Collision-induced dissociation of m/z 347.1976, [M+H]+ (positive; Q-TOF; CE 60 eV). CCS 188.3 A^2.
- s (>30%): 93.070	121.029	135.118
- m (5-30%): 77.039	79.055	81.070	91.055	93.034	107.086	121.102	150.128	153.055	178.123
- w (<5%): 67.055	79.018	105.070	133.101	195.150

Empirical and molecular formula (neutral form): C19H26N2O4. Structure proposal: COC(=O)c1cc(CNC(=O)N2CC3CC4CC(C3)CC2C4)oc1C. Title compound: methyl 5-[({4-azatricyclo[4.3.1.1,3,8]undecane-4-carbonyl}amino)methyl]-2-methylfuran-3-carboxylate.
